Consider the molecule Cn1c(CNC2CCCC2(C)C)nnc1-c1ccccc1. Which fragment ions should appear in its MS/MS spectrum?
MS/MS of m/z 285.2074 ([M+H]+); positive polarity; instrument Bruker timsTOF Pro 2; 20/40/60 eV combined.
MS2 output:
LARGE: 160.0873 | MEDIUM: 77.0391, 119.0610, 126.1282, 285.2076 | SMALL: 97.1017, 118.0636, 172.0874
